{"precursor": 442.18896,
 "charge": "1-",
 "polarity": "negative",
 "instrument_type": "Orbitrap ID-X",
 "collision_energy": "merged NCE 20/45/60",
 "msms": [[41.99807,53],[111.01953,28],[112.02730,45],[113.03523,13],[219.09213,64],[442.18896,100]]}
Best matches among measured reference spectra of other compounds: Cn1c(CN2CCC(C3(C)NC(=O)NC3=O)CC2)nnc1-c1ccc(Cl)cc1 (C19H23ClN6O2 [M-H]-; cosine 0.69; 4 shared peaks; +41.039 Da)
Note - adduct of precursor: [M-H]-
What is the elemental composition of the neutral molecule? C25H25N5O3
Write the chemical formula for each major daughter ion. 219.09213 C15H11N2-, 113.03523 C4H5N2O2-, 111.01953 C4H3N2O2-, 41.99807 CNO-
Which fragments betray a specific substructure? 41.99807 = cyanate
What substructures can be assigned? amide; imide; urea; benzene ring; pyridine; pyrrolidine
Candidate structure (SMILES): Cc1ccc2nc(-c3cccnc3)cc(C(=O)N3CCCC3CC3(C)NC(=O)NC3=O)c2c1
